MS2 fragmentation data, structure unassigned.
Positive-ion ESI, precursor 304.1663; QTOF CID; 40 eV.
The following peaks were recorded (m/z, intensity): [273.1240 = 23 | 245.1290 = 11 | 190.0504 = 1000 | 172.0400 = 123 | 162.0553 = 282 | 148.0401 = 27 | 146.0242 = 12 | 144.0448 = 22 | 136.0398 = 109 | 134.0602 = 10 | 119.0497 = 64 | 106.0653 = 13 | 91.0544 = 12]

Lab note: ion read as [M+H]+, so M = 304.1663 - 1.0073 = 303.1590 Da.
Tolerance 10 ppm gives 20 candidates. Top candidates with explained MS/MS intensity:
C9H21N9OS +0.2 ppm, 99%
C8H23ClFN7O2 +1.5 ppm, 69%
C16H21N3O3 +2.4 ppm, 100%
C11H22ClN7O +5.2 ppm, 94%
C10H22N7O2P +5.8 ppm, 73%
Coverage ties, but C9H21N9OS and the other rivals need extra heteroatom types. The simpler C16H21N3O3 is right (+2.4 ppm; RDBE 8).
Can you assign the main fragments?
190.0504 C10H8NO3+, loss of C6H14N2
172.0400 C10H6NO2+, loss of C6H16N2O
162.0553 C9H8NO2+, loss of C7H14N2O
136.0398 C7H6NO2+, loss of C9H16N2O
119.0497 C8H7O+, loss of C8H15N3O2
Answer: 2-methyl-8-[3-(methylamino)piperidine-1-carbonyl]-3,4-dihydro-2H-1,4-benzoxazin-3-one; C16H21N3O3; CNC1CCCN(C(=O)c2cccc3c2OC(C)C(=O)N3)C1
